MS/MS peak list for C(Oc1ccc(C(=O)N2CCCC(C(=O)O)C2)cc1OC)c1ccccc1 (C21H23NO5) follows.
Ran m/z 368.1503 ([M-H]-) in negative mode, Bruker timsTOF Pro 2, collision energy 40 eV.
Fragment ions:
add_peak(107.0136, 5)
add_peak(122.0378, 5)
add_peak(150.0321, 14)
add_peak(163.0270, 18)
add_peak(164.0358, 5)
add_peak(177.0433, 34)
add_peak(178.0506, 100)
add_peak(192.0664, 47)
add_peak(217.0739, 8)
add_peak(218.0822, 5)
add_peak(232.0977, 17)
add_peak(233.1054, 7)
CCS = 198.5
